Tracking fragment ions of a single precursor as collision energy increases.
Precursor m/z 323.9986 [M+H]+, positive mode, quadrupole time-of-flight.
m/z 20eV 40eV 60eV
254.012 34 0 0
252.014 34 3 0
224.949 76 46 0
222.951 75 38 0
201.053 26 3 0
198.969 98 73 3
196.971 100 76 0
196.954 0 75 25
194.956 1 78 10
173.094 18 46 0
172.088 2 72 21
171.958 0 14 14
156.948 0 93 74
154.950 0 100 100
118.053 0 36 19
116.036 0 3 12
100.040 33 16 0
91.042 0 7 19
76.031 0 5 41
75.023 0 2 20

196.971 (C7H6BrN2+) rules the low-energy spectrum, and 154.950 (C6H4Br+) rules the high-energy one.
FORMULA: C12H10BrN3O3
SMILES: CC1OC(=O)NC1c1nc(-c2ccc(Br)cc2)no1
